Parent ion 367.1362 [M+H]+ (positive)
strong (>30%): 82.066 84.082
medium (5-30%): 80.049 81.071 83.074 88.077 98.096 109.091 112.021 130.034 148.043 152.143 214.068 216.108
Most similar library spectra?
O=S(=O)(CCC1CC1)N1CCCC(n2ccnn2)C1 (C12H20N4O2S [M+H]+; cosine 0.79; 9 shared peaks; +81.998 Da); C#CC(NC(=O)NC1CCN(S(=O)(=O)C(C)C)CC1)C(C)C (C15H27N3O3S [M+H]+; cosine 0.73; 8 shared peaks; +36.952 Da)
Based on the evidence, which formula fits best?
C14H26N2O5S2
Assign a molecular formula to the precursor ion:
C14H27N2O5S2+
Assign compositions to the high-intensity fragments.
148.043 C5H10NO2S+; 130.034 C5H8NOS+; 84.082 C5H10N+; 82.066 C5H8N+; 80.049 C5H6N+
Q: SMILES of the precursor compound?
O=S(=O)(CCC1CC1)N1CCCC(S(=O)(=O)N2CCOCC2)C1
MS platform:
Bruker timsTOF Pro 2
Energy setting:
40 eV
Collision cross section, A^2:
189.9
